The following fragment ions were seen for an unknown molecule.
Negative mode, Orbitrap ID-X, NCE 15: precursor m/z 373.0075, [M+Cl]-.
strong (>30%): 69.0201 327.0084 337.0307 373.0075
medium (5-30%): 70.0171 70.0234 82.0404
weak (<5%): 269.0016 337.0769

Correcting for [M+Cl]-, the parent compound comes out at 373.0075 - 34.9694 = 338.0381 Da.
Elemental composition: C13H15BrN4O2, +0.8 ppm, RDBE 8.
Identify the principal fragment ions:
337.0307 C13H14BrN4O2-, loss of hydrogen chloride (ClH)
82.0404 C3H4N3-, loss of C10H11BrClNO2
For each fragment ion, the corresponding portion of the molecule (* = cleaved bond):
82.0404 *n1cnnc1C
With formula C13H15BrN4O2, the structure that explains the spectrum is COc1cc(Br)cc(C(=O)NCCn2cnnc2C)c1.
